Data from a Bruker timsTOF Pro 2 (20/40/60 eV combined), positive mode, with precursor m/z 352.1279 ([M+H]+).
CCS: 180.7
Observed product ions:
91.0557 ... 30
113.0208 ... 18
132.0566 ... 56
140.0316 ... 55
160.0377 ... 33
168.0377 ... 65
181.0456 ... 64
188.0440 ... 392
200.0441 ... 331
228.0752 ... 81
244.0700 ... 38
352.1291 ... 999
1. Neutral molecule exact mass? 351.1195
2. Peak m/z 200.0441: C8H5F3N3+
3. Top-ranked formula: C17H16F3N3O2
4. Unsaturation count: 10
5. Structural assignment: Cc1cccc(OCC(O)Cn2nc(C(F)(F)F)c3cnccc32)c1
